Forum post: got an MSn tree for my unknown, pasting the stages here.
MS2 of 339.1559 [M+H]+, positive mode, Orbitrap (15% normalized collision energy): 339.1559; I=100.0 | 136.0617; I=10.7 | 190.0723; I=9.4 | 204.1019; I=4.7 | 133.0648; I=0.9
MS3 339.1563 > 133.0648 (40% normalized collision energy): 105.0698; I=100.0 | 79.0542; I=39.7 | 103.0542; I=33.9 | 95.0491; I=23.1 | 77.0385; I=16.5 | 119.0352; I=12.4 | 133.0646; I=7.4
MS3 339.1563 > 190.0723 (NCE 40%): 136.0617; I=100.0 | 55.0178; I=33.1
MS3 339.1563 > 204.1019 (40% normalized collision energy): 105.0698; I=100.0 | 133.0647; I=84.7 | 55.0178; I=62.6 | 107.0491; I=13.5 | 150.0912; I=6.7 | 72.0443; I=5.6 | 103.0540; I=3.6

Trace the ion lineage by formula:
C17H19N6O2+ -(C8H10N6O)-> C9H9O+
C17H19N6O2+ -(C9H11NO)-> C8H8N5O+
C17H19N6O2+ -(C5H5N5)-> C12H14NO2+
Question: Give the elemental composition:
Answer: C17H18N6O2
Question: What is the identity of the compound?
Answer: 3-(6-amino-9H-purin-9-yl)-N-(3,4-dihydro-2H-1-benzopyran-3-yl)propanamide
Question: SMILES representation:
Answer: Nc1ncnc2c1ncn2CCC(=O)NC1COc2ccccc2C1
